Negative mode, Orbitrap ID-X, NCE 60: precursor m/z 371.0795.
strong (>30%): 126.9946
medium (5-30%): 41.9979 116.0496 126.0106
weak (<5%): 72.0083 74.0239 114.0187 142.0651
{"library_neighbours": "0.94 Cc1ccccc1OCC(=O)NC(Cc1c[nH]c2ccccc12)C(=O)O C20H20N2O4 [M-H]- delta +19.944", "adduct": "[M-H]-", "formula": "C19H17ClN2O4", "diagnostic_ions": "74.0239 = glycinate; 41.9979 = cyanate", "smiles": "O=C(COc1ccc(Cl)cc1)NC(Cc1c[nH]c2ccccc12)C(=O)O"}
